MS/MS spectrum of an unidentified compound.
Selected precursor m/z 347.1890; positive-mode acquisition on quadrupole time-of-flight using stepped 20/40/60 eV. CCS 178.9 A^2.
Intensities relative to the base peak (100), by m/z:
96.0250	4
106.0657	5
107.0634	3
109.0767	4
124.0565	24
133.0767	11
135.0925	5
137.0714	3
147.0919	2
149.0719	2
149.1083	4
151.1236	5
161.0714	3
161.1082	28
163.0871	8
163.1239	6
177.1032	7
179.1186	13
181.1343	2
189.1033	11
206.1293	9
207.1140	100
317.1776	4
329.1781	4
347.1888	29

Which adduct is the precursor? [M+H]+
What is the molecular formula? C18H23FN4O2
Suggested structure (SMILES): CCn1cc(C(=O)NC(C)c2cncc(F)c2)c(C2CCOCC2)n1
